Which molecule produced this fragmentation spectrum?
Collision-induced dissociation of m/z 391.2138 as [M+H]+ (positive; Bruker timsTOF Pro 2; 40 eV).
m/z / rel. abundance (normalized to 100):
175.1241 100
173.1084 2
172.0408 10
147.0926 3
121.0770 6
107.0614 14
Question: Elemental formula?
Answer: C23H26N4O2
Question: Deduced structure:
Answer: CCN(CC1CCN(c2ccccn2)CC1)C(=O)c1coc(-c2ccccc2)n1
Question: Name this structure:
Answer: N-ethyl-2-phenyl-N-{[1-(pyridin-2-yl)piperidin-4-yl]methyl}-1,3-oxazole-4-carboxamide
